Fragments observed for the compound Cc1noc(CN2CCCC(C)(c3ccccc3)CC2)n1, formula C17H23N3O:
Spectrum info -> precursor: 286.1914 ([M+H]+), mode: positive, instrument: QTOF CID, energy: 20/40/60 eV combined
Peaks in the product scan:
> 30 %	202.1597 [C14H20N+]
5–30 %	91.0549 [C7H7+],105.0704 [C8H9+]
≤ 5 %	115.0549 [C9H7+],117.0703 [C9H9+],131.0860 [C10H11+],286.1920 [C17H24N3O+]
